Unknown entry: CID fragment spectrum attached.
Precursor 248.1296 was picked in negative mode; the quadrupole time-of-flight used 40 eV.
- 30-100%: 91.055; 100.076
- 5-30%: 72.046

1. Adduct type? [M-H]-
2. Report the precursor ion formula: C14H18NO3-
3. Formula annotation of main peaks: 100.076 C5H10NO-, 91.055 C7H7-, 72.046 C3H6NO-
4. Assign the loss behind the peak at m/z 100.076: C9H8O2
5. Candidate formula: C14H19NO3
6. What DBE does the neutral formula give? 6
7. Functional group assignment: carboxylic acid, amide, benzene ring
8. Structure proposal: CCC(C)C(=O)NCCc1cccc(C(=O)O)c1
